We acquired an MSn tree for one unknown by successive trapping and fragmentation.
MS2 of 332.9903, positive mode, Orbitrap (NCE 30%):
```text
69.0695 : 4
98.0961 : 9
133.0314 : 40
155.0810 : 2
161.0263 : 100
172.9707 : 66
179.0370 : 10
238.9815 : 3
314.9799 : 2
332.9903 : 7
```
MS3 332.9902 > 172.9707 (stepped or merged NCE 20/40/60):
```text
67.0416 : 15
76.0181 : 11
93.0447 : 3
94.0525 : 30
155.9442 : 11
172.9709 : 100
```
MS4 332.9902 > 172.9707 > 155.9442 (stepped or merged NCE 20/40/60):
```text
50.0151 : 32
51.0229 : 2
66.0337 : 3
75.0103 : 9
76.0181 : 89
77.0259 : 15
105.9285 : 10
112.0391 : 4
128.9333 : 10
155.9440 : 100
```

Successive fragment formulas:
C11H14BrN2O3S+ -(C6H8O3S)-> C5H6BrN2+ -(H3N)-> C5H3BrN+
Q: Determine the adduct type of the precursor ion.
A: [M+H]+
Q: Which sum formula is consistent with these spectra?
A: C11H13BrN2O3S
Q: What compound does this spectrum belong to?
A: N-(5-bromopyridin-2-yl)-2-(1,1-dioxo-1lambda6-thiolan-3-yl)acetamide
Q: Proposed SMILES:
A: Brc1ccc(NC(=O)CC2CCS(=O)(=O)C2)nc1
